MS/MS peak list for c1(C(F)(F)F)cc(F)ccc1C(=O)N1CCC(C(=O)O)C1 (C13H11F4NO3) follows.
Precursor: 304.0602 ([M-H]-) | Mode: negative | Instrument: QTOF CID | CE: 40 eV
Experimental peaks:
123.0046	2
143.0119	8
163.0179	100
